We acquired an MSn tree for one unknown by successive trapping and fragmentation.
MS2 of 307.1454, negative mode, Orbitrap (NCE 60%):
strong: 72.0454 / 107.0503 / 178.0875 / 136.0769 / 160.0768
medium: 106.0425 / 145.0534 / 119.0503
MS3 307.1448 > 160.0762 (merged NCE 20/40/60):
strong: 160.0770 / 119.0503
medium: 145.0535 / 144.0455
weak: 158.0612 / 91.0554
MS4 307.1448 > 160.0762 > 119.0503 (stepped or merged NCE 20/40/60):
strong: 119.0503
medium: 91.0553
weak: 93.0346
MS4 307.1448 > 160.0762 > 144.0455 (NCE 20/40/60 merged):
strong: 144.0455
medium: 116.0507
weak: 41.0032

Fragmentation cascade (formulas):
C19H19N2O2- -(C9H9NO)-> C10H10NO- -(C2H3N)-> C8H7O-
C19H19N2O2- -(C9H9NO)-> C10H10NO- -(CH4)-> C9H6NO-
ADDUCT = [M-H]-
FORMULA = C19H20N2O2
SMILES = CN(Cc1cccc(O)c1)C(=O)CCc1c[nH]c2ccccc12
